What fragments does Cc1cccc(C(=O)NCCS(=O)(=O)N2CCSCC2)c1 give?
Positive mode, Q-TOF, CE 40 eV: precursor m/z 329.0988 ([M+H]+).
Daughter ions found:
119.0492	100	C8H7O+
91.0546	25	C7H7+
162.0931	8
104.0534	7	C4H10NS+
104.0504	3	C7H6N+
226.0564	3
226.0534	3	C10H12NO3S+
Ion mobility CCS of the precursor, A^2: 177.6
